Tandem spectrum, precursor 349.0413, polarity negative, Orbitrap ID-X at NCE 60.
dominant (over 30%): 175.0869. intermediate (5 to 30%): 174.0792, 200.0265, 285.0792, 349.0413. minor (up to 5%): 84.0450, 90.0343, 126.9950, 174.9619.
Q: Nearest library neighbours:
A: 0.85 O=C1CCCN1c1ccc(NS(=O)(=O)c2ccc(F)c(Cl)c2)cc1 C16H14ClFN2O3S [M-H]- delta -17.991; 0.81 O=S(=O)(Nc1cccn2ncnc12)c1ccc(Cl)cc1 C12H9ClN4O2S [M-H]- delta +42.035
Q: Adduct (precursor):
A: [M-H]-
Q: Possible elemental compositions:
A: C16H15ClN2O3S (-1.8 ppm), C11H12F2N4O5S (-3.1 ppm), C11H9F3N4O6 (+3.3 ppm), C9H6F4N8O3 (-3.8 ppm); 66 CHNOPSFCl formulas within 5 ppm
Q: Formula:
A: C16H15ClN2O3S
Q: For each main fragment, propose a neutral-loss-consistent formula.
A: 175.0869 C10H11N2O-, 174.0792 C10H10N2O-, 90.0343 C6H4N-
Q: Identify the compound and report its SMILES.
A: O=C1CCCN1c1cccc(NS(=O)(=O)c2cccc(Cl)c2)c1
